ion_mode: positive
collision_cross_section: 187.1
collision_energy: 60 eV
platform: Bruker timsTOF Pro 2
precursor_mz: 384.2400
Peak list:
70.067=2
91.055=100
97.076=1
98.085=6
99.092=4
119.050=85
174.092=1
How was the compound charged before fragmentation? [M+H]+. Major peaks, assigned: 119.050 C8H7O+; 99.092 C5H11N2+; 98.085 C5H10N2+; 91.055 C7H7+. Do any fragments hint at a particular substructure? 91.055 = benzyl/tropylium. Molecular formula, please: C21H29N5O2. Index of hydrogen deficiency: 10. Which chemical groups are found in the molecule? amide, tertiary amine, benzene ring, piperidine, piperazine. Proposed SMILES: Cc1noc(C2CCN(C(=O)c3cccc(CN4CCN(C)CC4)c3)CC2)n1. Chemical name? 1-methyl-4-({3-[4-(3-methyl-1,2,4-oxadiazol-5-yl)piperidine-1-carbonyl]phenyl}methyl)piperazine.
